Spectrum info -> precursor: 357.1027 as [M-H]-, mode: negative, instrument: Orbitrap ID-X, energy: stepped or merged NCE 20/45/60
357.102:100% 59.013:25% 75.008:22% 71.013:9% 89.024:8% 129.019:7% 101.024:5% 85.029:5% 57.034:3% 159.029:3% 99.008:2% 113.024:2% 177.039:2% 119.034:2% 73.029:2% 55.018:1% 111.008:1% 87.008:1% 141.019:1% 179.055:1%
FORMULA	C12H22O12
CLASS	Fatty acyl glycosides
SMILES	O=C(O)C(O)C(O)C(OC1OC(CO)C(O)C(O)C1O)C(O)CO
NAME	Lactobionic acid
